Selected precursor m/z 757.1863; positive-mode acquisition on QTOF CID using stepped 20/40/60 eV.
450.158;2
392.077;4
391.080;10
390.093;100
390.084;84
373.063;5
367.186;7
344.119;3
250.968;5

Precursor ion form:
[2M+Na]+
Neutral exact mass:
367.0991
Best-fit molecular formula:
C19H17N3O3S
